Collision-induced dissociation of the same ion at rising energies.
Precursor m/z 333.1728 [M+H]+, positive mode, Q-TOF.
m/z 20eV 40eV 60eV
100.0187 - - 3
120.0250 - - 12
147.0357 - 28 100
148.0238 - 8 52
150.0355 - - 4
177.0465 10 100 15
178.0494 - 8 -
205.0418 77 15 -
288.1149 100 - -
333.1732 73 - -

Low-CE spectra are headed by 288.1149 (C15H15FN3O2+); high-CE spectra are headed by 147.0357 (C8H4FN2+).
1. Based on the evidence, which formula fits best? C17H21FN4O2
2. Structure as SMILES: CN(C)C(CNC(=O)Cn1cnc2ccc(F)cc2c1=O)C1CC1
